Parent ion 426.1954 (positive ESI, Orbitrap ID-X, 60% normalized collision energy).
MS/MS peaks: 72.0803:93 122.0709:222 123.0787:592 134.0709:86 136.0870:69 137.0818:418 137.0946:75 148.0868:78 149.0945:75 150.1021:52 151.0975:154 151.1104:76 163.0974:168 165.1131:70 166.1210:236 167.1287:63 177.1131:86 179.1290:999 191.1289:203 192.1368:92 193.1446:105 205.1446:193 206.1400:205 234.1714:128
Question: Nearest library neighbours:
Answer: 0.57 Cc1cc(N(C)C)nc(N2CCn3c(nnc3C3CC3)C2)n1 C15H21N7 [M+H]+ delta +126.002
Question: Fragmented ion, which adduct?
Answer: [M+H]+
Question: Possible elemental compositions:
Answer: C22H27N5O2S (-1.0 ppm), C23H33Cl2NO2 (-1.7 ppm), C30H23N3 (-2.5 ppm), C19H33F2NO3S2 (+2.7 ppm), C19H25F6N3O (-4.8 ppm); 63 CHNOPSFCl formulas within 5 ppm
Question: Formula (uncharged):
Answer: C22H27N5O2S
Question: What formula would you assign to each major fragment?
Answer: 179.1290 C9H15N4+, 166.1210 C8H14N4+, 137.0818 C6H9N4+, 123.0787 C6H9N3+, 122.0709 C6H8N3+
Question: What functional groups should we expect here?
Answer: sulfonamide, benzene ring, piperazine
Question: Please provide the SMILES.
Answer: CCN(CC)c1ccc(N2CCN(S(=O)(=O)c3ccc4ccccc4c3)CC2)nn1
